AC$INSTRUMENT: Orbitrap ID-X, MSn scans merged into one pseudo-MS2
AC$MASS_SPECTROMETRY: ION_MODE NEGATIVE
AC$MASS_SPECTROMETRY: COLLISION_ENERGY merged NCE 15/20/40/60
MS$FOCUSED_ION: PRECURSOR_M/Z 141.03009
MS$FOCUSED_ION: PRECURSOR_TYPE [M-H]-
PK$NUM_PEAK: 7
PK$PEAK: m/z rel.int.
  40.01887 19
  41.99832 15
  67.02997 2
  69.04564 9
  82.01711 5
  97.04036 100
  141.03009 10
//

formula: C5H6N2O3
diagnostic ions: 41.99832 = cyanate
groups: carboxylic acid, imidazole
smiles: Cn1cc(C(=O)O)[nH]c1=O
